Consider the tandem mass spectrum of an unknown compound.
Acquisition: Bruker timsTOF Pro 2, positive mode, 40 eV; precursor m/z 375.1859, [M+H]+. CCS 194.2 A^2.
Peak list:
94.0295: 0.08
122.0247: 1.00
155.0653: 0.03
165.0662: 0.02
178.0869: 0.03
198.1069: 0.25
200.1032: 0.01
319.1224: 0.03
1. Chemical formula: C19H26N4O2S
2. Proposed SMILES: Cc1nc(N2CCN(C(=O)c3cccnc3OCC(C)C)CC2)sc1C
